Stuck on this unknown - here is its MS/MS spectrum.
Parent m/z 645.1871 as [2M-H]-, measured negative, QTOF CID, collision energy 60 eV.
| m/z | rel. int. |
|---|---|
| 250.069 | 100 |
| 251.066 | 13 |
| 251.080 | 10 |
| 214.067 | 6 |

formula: C16H15F2NO4
smiles: Cc1cc(C(=O)N(CCC(=O)O)Cc2ccc(F)c(F)c2)co1
